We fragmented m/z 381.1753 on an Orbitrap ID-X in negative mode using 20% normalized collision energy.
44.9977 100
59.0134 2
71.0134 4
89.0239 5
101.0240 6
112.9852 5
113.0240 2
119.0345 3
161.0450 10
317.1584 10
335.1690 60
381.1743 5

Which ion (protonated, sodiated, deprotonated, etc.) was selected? [M+HCOO]-. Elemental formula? C15H28O8. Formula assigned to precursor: C16H29O10-. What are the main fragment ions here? 335.1690 C15H27O8-; 317.1584 C15H25O7-; 161.0450 C6H9O5-; 101.0240 C4H5O3-; 44.9977 CHO2-. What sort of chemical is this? Lipids and lipid-like molecules > Fatty Acyls > Fatty acyl glycosides. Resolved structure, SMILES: C=CC(CO)C(CCO)CCOC1OC(CO)C(O)C(O)C1O.
